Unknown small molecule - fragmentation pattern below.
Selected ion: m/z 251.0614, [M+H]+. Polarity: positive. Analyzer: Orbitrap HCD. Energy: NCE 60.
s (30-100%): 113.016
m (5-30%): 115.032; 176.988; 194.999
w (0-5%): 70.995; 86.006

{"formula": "C8H15N2O3PS", "smiles": "CCOP(=O)(Cc1csc(N)n1)OCC"}
